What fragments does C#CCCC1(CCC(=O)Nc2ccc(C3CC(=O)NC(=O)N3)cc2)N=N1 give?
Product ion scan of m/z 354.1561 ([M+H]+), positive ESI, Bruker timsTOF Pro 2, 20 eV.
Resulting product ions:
93.0693(13%) 95.0861(40%) 121.0661(13%) 146.0610(29%) 147.0565(6%)
172.0404(12%) 189.0665(9%) 230.0975(4%) 232.0722(13%) 266.1177(92%)
283.1420(7%) 284.1406(8%) 326.1500(100%) 327.1473(13%) 354.1568(25%)
Collision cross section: 191.1
